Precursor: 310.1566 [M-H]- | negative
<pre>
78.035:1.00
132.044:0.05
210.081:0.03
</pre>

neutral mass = 311.1634
formula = C18H21N3O2
precursor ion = C18H20N3O2-
fragments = 210.081 C13H10N2O-; 132.044 C8H6NO-; 78.035 C5H4N-
groups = amide, benzene ring, pyridine
smiles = Cc1ccc(NC(=O)c2cccnc2)cc1C(=O)N(C)C(C)C
instrument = Bruker timsTOF Pro 2
collision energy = 60 eV
ccs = 180.7
